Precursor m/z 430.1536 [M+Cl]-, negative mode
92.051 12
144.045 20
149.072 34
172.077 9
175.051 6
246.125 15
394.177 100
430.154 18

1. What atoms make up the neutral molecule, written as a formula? C22H25N3O4
2. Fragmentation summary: 394.177 C22H24N3O4-, 149.072 C8H9N2O-, 144.045 C9H6NO-
3. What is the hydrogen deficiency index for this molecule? 12
4. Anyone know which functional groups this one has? amide, benzene ring, pyrrolidine
5. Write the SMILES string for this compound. CCOc1ccccc1C(=O)N1CCCC1C(=O)Nc1cccc(C(=O)NC)c1
6. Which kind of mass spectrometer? Orbitrap ID-X, MSn scans merged into one pseudo-MS2
7. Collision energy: merged NCE 15/20/40/60
